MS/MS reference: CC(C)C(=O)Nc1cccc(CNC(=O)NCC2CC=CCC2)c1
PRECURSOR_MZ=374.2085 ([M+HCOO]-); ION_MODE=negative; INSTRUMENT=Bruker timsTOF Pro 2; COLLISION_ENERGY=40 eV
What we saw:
{191.119, 100} / {217.098, 50} / {328.204, 41} / {121.077, 15} / {147.056, 8} / {234.126, 3} / {162.093, 3}
